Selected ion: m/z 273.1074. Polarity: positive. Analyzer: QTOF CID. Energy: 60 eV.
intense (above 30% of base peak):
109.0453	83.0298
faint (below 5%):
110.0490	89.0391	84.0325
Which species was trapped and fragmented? [M+H]+. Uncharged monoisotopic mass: 272.0995. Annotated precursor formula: C12H18FN2O2S+. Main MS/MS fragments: 109.0453 C7H6F+, 89.0391 C7H5+. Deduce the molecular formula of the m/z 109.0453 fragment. C7H6F+. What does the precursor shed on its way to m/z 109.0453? C5H12N2O2S. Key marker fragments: 109.0453 = fluorobenzyl. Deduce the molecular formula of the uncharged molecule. C12H17FN2O2S. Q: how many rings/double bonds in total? 5. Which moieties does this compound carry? tertiary amine; sulfonamide; benzene ring; aryl fluoride. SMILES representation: CN(C)C1CN(S(=O)(=O)Cc2cccc(F)c2)C1.
